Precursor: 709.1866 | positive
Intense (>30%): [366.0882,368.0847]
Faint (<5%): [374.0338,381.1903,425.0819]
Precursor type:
[2M+Na]+
Identify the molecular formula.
C16H19ClFNO4
Instrument:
Bruker timsTOF Pro 2
CE:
stepped 20/40/60 eV
CCS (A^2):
257.3
